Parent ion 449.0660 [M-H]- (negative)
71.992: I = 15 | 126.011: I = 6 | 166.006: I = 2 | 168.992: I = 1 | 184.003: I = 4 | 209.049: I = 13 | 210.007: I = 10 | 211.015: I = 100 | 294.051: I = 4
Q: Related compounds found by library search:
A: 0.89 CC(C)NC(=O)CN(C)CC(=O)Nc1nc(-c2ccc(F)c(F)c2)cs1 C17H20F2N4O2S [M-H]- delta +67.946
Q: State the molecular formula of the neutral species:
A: C20H17ClF2N4O2S
Q: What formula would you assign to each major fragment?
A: 211.015 C9H5F2N2S-; 209.049 C10H10ClN2O-
Q: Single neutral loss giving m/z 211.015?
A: C11H11ClN2O2
Q: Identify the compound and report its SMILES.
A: CN(CC(=O)Nc1nc(-c2ccc(F)c(F)c2)cs1)CC(=O)Nc1ccccc1Cl
Q: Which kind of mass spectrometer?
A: Bruker timsTOF Pro 2
Q: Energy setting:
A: 40 eV
Q: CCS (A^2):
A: 197.6
